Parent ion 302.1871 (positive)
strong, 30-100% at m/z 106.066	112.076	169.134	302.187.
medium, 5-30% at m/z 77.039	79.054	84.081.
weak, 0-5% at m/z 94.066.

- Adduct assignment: [M+H]+
- Top-ranked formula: C17H23N3O2
- Note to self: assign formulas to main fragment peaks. 169.134 C9H17N2O+; 112.076 C6H10NO+; 106.066 C7H8N+; 84.081 C5H10N+; 77.039 C6H5+
- Predicted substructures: amide, aniline nitrogen, benzene ring, piperidine
- Which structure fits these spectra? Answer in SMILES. O=C(NC1CC1)C1CCN(C(=O)CNc2ccccc2)CC1
- Instrument: Bruker timsTOF Pro 2
- Which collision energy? stepped 20/40/60 eV
- CCS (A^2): 170.2
